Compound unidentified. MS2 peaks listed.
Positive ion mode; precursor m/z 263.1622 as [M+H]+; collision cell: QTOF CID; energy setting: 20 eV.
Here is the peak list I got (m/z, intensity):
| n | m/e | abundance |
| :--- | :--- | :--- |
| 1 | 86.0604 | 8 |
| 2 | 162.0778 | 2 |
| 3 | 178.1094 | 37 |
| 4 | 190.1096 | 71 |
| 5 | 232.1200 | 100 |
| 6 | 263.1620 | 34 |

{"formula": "C12H18N6O", "smiles": "CCN(CCC(=O)NC)c1ncnc2c1ncn2C", "name": "3-[ethyl(9-methyl-9H-purin-6-yl)amino]-N-methylpropanamide"}
